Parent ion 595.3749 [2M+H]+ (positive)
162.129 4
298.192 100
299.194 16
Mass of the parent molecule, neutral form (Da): 297.1841. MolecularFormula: C18H23N3O. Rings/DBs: 9. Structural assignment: Cc1n[nH]c(C)c1CC(=O)N1CC(c2ccccc2)CC1C. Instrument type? Bruker timsTOF Pro 2. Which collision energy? 40 eV. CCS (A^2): 268.9.
